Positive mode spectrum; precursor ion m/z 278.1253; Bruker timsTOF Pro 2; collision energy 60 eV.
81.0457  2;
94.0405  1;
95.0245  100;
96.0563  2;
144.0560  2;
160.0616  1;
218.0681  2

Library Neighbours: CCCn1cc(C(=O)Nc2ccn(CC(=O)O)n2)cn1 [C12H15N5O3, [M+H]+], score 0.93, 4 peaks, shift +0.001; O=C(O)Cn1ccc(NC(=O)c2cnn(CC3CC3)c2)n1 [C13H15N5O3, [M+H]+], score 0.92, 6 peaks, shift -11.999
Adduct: [M+H]+
Neutral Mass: 277.1175
Formula: C12H15N5O3
Precursor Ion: C12H16N5O3+
Fragments: 95.0245 C4H3N2O+
Smiles: CC(C)n1ccc(C(=O)Nc2ccn(CC(=O)O)n2)n1
